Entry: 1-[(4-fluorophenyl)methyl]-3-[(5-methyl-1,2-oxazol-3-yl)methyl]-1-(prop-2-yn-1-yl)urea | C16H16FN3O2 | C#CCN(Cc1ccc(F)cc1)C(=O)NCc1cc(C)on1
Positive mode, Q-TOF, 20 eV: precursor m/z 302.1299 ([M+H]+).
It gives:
109.0451	84	C7H6F+
191.1001	9	C11H12FN2+
193.0845	2	C9H11N3O2+
206.0925	4	C10H12N3O2+
219.0933	66	C12H12FN2O+
260.1196	4	C14H15FN3O+
282.1235	2	C16H16N3O2+
302.1304	100	C16H17FN3O2+
Collision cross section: 168.1
